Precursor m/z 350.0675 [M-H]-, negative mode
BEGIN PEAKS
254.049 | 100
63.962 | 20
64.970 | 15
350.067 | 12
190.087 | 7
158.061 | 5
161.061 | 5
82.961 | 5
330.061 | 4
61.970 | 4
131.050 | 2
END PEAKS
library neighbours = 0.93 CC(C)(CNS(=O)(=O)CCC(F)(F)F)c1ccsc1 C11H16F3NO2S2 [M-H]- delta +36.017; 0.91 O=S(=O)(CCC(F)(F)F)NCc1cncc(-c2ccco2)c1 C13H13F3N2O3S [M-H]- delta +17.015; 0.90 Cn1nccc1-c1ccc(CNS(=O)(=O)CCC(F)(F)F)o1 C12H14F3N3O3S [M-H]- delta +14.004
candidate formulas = C10H15FN5O6P (+1.1 ppm), C14H16F3NO4S (-1.2 ppm), C15H9F4N5O (+1.3 ppm), C12H22Cl2F2NO2P (+4.1 ppm), C18H8F3N5 (+4.5 ppm); 50 CHNOPSFCl formulas within 5 ppm
formula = C14H16F3NO4S
fragments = 254.049 C11H12NO4S-; 190.087 C11H12NO2-; 158.061 C10H8NO-; 64.970 HO2S-; 63.962 O2S-
rdbe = 6
smiles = COC(CNS(=O)(=O)CCC(F)(F)F)c1cc2ccccc2o1
instrument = Orbitrap ID-X
collision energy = merged NCE 15/20/60
